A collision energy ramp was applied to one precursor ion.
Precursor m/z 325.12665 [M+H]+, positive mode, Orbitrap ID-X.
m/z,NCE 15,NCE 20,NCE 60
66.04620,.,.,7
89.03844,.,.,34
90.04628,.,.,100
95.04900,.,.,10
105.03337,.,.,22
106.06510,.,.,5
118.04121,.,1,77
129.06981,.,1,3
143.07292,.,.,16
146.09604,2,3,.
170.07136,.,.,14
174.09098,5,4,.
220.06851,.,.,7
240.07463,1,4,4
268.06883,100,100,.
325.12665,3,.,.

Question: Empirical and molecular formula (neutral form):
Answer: C15H15F3N4O
Question: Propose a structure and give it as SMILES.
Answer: C(F)(F)(F)c1nn(Cc2ccc(C(=O)NC3CC3)cc2)cc1N
